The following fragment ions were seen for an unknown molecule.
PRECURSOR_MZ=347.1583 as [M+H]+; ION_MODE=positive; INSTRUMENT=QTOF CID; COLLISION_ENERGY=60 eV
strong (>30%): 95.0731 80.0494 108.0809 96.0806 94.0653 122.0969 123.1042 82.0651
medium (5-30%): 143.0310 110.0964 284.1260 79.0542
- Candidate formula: C16H21F3N2O3
- Canonical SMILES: NC(=O)CC1(O)CCCN(CCOc2ccccc2C(F)(F)F)C1
